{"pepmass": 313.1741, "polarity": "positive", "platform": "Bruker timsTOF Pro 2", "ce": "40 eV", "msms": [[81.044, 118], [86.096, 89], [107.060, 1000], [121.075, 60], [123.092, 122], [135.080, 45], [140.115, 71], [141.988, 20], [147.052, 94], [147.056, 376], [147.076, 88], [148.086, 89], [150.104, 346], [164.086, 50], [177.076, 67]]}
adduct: [M+Na]+
formula: C14H22N6O
groups: tertiary amine, piperidine
smiles: Cc1noc(CN2CCCC(Cn3nc(C)nc3C)C2)n1
